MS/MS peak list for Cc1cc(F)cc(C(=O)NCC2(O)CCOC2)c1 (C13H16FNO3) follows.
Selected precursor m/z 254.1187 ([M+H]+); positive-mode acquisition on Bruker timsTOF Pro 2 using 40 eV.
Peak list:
s (above 30% of base peak)	109.0456 [C7H6F+]; 137.0404 [C8H6FO+]
m (5-30%)	83.0300; 83.0501 [C5H7O+]
w (below 5%)	127.0566
CCS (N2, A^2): 157.6
